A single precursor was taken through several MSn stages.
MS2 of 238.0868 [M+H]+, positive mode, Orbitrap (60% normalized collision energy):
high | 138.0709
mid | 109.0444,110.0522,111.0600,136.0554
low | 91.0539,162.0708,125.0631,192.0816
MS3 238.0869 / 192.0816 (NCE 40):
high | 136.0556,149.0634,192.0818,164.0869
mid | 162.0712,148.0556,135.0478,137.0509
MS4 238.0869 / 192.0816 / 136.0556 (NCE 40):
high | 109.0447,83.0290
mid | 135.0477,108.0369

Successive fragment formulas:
C12H13FNO3+, minus CH2O2 gives C11H11FNO+, minus C3H4O gives C8H7FN+
Question: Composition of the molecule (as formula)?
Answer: C12H12FNO3
Question: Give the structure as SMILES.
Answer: Cc1cc(N2CC(C(=O)O)CC2=O)ccc1F
